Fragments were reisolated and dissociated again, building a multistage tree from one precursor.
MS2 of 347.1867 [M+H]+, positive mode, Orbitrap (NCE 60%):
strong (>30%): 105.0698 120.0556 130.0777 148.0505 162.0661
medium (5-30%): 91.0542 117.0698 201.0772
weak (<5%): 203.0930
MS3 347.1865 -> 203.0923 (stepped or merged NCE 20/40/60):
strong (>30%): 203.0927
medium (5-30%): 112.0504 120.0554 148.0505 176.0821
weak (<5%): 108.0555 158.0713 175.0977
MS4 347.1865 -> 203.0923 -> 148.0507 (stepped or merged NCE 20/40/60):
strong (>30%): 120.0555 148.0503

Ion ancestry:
C21H23N4O+ -(C11H12)-> C10H11N4O+ -(C3H5N)-> C7H6N3O+
{"formula": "C21H22N4O", "smiles": "Cc1ccccc1C1CC(N(C(=O)c2cnc3nccn3c2)C2CC2)C1"}
